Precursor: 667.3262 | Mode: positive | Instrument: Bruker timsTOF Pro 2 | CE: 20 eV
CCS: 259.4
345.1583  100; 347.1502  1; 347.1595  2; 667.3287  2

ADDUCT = [2M+Na]+
FORMULA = C20H22N2O2
PRECURSOR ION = C40H44N4NaO4+
